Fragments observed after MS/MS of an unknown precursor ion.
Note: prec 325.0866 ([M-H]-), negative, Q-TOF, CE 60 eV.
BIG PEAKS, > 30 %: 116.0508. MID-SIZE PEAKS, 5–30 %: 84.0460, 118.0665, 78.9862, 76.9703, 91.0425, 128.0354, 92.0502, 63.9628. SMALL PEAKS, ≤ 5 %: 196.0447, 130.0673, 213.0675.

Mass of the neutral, [M-H]- basis: 325.0866 + 1.0073 = 326.0939 Da
The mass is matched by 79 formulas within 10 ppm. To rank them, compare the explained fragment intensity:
C14H18N2O5S +0.7 ppm, 100%
C13H16FN4O3P -1.6 ppm, 92%
C12H12F2N6O3 -0.1 ppm, 86%
C10H14F4N6S +0.6 ppm, 86%
C16H15N4O2P +1.9 ppm, 86%
The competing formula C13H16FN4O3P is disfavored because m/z 76.9703, explained by C14H18N2O5S as CHO2S-, is not a subformula ion of it.
C14H18N2O5S explains the most fragment signal, so it is taken as the formula (+0.7 ppm, 7 rings plus double bonds).
Reading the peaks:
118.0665 C8H8N-, loss of C6H9NO5S
116.0508 C8H6N-, loss of C6H11NO5S
84.0460 C4H6NO-, loss of C10H11NO4S
78.9862 CH3O2S-, loss of C13H14N2O3
76.9703 CHO2S-, loss of C13H16N2O3
Structural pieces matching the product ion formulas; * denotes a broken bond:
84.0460 *NC(=O)C1CC1*
78.9862 *S(C)(=O)=O
76.9703 *S(C)(=O)=O
The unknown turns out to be 2-{[1-(2-methanesulfonamidophenyl)ethyl]carbamoyl}cyclopropane-1-carboxylic acid; its formula is C14H18N2O5S and its SMILES is c1(NS(C)(=O)=O)ccccc1C(C)NC(=O)C1CC1C(=O)O.
